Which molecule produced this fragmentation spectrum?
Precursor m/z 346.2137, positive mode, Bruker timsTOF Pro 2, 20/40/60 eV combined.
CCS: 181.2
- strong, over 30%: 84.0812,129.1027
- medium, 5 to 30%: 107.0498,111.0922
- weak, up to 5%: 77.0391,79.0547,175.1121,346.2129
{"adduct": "[M+H]+", "diagnostic_ions": "84.0812 = tetrahydropyridinium (piperidine type), 77.0391 = phenyl", "formula": "C19H27N3O3", "rdbe": "8", "smiles": "CC1CCNC(=O)C1NC(=O)NCc1ccccc1OC1CCCC1"}
